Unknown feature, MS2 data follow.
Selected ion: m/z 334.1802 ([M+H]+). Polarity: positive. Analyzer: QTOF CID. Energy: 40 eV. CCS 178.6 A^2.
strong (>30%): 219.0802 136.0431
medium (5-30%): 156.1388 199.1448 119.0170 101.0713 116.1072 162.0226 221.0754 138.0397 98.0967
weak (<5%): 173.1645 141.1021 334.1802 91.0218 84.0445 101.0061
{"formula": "C14H27N3O4S", "smiles": "S1(=O)(=O)CCC(NC(=O)NCC(C)N2CC(C)OC(C)C2)C1"}
